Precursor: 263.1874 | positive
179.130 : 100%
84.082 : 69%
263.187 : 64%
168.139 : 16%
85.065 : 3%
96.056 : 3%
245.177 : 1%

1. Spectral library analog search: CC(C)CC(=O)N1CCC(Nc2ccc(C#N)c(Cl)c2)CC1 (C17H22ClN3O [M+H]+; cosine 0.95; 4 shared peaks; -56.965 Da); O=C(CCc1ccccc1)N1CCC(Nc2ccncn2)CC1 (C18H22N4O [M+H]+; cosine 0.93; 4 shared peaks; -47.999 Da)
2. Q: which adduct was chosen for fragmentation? [M+H]+
3. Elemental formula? C14H22N4O
4. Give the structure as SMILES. CC(C)CC(=O)N1CCC(Nc2cnccn2)CC1
5. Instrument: Bruker timsTOF Pro 2
6. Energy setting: 20 eV
7. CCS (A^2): 163.5
